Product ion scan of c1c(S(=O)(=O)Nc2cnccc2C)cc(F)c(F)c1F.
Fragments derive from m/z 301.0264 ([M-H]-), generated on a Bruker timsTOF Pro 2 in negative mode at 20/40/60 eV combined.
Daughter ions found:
# Intense (>30%)
131.0116 [C6H2F3-]; 194.9729 [C6H2F3O2S-]; 301.0267 [C12H8F3N2O2S-]
# Moderate (5-30%)
107.0609 [C6H7N2-]; 111.0051 [C6HF2-]
# Faint (<5%)
90.9983 [C6F-]; 237.0645
